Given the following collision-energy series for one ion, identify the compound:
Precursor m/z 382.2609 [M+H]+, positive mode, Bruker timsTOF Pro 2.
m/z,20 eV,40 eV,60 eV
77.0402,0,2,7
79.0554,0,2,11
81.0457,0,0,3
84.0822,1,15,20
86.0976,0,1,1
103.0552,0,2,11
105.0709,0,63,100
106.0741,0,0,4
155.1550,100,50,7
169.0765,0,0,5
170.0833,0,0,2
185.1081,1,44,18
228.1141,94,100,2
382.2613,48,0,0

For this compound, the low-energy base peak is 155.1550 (C9H19N2+) and the high-energy base peak is 105.0709 (C8H9+).
FORMULA	C22H31N5O
SMILES	O=C(NCc1nccn1CCc1ccccc1)N1CCC(CN2CCCC2)C1
